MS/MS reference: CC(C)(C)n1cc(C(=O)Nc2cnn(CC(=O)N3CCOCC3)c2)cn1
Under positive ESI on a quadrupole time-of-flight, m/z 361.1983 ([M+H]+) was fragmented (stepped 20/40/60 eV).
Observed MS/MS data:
strong (>30%): 95.0244 [C4H3N2O+] 190.0730 [C8H8N5O+] 305.1366 [C13H17N6O3+] 361.1988 [C17H25N6O3+]
medium (5-30%): 100.0761 [C5H10NO+] 162.0540
weak (<5%): 96.0562 [C4H6N3+] 128.0710 [C6H10NO2+] 161.0464 [C7H5N4O+]
